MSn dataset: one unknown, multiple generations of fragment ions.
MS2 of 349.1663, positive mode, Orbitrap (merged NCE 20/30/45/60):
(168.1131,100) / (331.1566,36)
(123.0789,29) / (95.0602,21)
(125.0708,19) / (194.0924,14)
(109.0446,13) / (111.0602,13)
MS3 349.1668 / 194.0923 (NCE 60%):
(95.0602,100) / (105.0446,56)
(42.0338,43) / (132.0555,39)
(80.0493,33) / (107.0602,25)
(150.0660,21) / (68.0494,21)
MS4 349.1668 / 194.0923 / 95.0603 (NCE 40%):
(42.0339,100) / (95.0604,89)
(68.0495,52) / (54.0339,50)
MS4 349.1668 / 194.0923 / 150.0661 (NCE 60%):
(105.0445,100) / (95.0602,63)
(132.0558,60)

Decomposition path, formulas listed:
C17H22FN4O3+, minus C8H10FNO gives C9H12N3O2+, minus C4H5NO2 gives C5H7N2+
C17H22FN4O3+, minus C8H10FNO gives C9H12N3O2+, minus C2H4O gives C7H8N3O+
1. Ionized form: [M+H]+
2. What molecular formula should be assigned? C17H21FN4O3
3. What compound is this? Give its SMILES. Cn1cc(C2CN(C(=O)NCc3ccc(CO)c(F)c3)CCO2)cn1
